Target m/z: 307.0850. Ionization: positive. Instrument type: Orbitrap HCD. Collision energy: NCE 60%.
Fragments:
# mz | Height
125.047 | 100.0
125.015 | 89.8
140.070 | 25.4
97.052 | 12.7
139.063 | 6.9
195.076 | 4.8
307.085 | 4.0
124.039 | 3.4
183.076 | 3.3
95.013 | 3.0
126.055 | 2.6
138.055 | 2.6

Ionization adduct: [M+H]+
Neutral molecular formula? C15H15ClN2O3
What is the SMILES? COc1cn(C)c(C(=O)NCc2ccc(Cl)cc2)cc1=O
